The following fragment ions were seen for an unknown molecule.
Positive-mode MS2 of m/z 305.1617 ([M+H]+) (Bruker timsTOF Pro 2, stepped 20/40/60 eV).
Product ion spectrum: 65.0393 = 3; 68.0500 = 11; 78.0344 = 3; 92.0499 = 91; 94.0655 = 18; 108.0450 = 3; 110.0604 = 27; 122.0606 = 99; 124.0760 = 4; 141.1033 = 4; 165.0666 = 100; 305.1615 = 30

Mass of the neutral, [M+H]+ basis: 305.1617 - 1.0073 = 304.1544 Da
Accurate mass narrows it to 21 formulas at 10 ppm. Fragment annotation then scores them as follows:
C12H21FN4O4 -0.9 ppm, 100%
C15H20N4O3 +2.9 ppm, 100%
C10H21ClN8O +5.7 ppm, 100%
Tie-break: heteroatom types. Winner C15H20N4O3 (+2.9 ppm, RDBE 8); runner-up C12H21FN4O4 needs more element kinds.
How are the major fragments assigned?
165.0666 C8H9N2O2+, loss of C7H12N2O
141.1033 C7H13N2O+, loss of C8H8N2O2
124.0760 C7H10NO+, loss of C8H11N3O2
122.0606 C7H8NO+, loss of C8H13N3O2
110.0604 C6H8NO+, loss of C9H13N3O2
94.0655 C6H8N+, loss of C9H13N3O3
92.0499 C6H6N+, loss of C9H15N3O3
78.0344 C5H4N+, loss of C10H17N3O3
68.0500 C4H6N+, loss of C11H15N3O3
Suggested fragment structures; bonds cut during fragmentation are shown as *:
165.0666 *C(=O)NCc1cccnc1OC
141.1033 *N(C)Cc1c(C)noc1C
124.0760 *Cc1cccnc1OC
122.0606 *Cc1cccnc1OC
Pretty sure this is COc1ncccc1CNC(=O)N(C)Cc1c(C)noc1C - formula checks out as C15H20N4O3.
